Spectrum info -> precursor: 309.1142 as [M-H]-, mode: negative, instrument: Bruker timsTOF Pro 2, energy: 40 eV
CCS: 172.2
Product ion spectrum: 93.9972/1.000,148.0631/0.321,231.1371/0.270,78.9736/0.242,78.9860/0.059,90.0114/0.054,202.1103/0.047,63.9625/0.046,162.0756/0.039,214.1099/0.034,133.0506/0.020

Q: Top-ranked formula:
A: C12H18N6O2S
Q: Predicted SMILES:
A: Cn1ncc2c(N3CCCC(NS(C)(=O)=O)C3)ncnc21
